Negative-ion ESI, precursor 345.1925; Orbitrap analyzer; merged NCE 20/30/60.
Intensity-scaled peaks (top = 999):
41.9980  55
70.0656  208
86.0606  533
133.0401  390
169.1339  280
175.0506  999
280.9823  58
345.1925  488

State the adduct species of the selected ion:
[M-H]-
Formula:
C18H26N4O3
Structure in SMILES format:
CC(=O)Nc1cccc(NC(=O)N2CCCN(C(=O)C(C)C)CC2)c1
